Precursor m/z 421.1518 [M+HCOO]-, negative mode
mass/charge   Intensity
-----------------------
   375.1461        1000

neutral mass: 376.1535
formula: C21H20N4O3
neutral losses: CH2O2 (formic acid from the adduct) to 375.1461
smiles: O=C1COc2ccc(C(=O)N3CCCCC3c3nc4ccccc4[nH]3)cc2N1
instrument: Orbitrap ID-X
collision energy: NCE 20
